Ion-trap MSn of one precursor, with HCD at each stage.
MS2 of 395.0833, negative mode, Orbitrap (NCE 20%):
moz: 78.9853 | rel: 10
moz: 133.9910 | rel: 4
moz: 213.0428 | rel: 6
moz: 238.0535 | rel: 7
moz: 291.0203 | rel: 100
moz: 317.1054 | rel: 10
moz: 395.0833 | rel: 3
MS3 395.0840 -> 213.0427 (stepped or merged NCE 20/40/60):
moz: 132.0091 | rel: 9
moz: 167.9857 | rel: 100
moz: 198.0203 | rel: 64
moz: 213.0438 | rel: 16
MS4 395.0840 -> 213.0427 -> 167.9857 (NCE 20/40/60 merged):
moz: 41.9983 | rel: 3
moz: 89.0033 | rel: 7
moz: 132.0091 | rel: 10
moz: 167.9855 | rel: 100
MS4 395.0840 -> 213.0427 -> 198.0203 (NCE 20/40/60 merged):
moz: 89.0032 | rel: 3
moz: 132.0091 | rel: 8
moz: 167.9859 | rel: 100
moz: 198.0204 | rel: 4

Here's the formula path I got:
C18H20ClN2O4S- -(C9H10O2S)-> C9H10ClN2O2- -(C2H7N)-> C7H3ClNO2-
C18H20ClN2O4S- -(C9H10O2S)-> C9H10ClN2O2- -(CH3)-> C8H7ClN2O2-
1. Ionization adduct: [M-H]-
2. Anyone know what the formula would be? C18H21ClN2O4S
3. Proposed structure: c1cccc(CCN(CC(=O)Nc2ccc(OC)c(Cl)c2)S(C)(=O)=O)c1
